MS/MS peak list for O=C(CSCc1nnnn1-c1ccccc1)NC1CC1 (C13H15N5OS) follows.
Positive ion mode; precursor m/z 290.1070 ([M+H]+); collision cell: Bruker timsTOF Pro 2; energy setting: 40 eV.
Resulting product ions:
70.065:74[C4H8N+] 77.038:18[C6H5+] 85.010:2 87.026:7 92.049:7 98.060:2[C5H8NO+] 99.027:5 102.001:3[C3H4NOS+] 102.039:5[C4H8NS+] 104.050:30 106.066:8 116.050:4 117.057:8 119.061:40 130.032:3[C5H8NOS+] 131.060:100 132.068:77 144.048:19[C6H10NOS+] 163.033:30
